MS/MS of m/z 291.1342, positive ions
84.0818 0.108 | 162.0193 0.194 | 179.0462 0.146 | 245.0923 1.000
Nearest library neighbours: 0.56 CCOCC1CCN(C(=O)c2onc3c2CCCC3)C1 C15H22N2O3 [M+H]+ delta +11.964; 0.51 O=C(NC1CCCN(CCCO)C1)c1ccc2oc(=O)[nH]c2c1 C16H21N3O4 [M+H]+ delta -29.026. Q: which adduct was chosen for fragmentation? [M+H]+. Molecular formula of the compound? C15H18N2O4. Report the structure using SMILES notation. CCOC1CCCC1NC(=O)c1cccc2oc(=O)[nH]c12. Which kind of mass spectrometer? Bruker timsTOF Pro 2. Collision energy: 20 eV. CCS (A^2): 230.6.
